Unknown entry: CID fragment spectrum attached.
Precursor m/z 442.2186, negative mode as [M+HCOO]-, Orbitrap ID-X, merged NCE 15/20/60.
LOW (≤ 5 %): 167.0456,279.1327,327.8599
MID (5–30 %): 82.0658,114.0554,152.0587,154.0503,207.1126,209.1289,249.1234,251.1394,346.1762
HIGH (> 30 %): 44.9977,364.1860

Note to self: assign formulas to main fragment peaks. 364.1860 C18H26N3O5-; 249.1234 C13H17N2O3-; 154.0503 C7H8NO3-; 114.0554 C5H8NO2-; 44.9977 CHO2-. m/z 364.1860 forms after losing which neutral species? C2H6O3. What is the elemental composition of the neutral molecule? C19H31N3O6. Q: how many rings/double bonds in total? 6. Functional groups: ester; amide; methoxy; pyrrolidine; epoxide. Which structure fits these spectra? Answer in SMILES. CCCNC(=O)C1OC1C(=O)NC(C(=O)N1CCCC1C(=O)OC)C(C)CC.
